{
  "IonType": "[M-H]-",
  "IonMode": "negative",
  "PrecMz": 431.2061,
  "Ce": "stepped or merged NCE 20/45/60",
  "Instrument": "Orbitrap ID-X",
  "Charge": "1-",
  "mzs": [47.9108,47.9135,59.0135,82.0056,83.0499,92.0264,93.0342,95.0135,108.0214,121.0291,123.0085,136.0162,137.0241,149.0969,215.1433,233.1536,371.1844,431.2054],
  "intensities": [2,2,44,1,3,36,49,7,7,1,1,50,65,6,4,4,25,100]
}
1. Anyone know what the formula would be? C24H32O7
2. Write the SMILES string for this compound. CC(=O)OC1CC(O)(C(C)C)C2C(OC(=O)c3ccc(O)cc3)CC3(C)OC3CC12C
